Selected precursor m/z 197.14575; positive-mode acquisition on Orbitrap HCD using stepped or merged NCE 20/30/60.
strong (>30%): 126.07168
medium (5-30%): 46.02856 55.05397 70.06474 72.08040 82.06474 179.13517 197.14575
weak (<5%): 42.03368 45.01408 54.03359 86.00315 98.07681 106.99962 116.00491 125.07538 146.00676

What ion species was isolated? [M+H-H2O]+
Best-fit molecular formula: C9H19BN2O3
What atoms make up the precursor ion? C9H18BN2O2+
Superclass/class: Carboxylic acids and derivatives / Amino acids, peptides, and analogues
Canonical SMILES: CC(C)C(N)C(=O)N1CCCC1B(O)O
Proper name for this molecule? Talabostat
